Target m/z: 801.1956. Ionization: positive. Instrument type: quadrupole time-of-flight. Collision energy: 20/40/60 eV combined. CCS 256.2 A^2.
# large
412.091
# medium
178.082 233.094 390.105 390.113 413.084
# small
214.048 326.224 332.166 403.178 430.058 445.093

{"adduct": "[2M+Na]+", "formula": "C16H18F3N3O3S", "groups": "amide, sulfonamide, benzene ring, trifluoromethyl", "smiles": "Cc1cc(C(=O)NCc2ccc(S(N)(=O)=O)cc2)c(C)n1CC(F)(F)F"}
